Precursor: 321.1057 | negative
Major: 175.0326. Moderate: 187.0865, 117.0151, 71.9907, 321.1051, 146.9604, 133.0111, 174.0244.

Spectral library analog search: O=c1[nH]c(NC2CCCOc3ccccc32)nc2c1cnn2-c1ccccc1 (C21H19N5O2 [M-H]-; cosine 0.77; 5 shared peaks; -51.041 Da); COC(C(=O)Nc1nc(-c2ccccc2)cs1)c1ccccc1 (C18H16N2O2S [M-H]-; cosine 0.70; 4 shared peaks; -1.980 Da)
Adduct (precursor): [M-H]-
Formula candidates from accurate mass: C10H18N4O8 (+1.6 ppm), C19H18N2OS (-3.1 ppm), C13H23ClN2O3S (+3.7 ppm), C11H16F6N2O2 (+4.3 ppm); 31 CHNOPSFCl formulas within 5 ppm
What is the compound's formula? C19H18N2OS
Degrees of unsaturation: 12
Enter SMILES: CCC(C(=O)Nc1nc(-c2ccccc2)cs1)c1ccccc1
MS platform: Orbitrap ID-X
Collision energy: NCE 45
